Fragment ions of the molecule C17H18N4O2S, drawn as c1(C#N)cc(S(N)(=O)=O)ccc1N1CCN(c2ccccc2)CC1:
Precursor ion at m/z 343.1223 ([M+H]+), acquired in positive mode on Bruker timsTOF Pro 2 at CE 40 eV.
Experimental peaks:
S, >30%: 120.082 144.069 224.050 326.096. M, 5-30%: 118.066 143.066 158.084 210.034.
CCS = 185.4
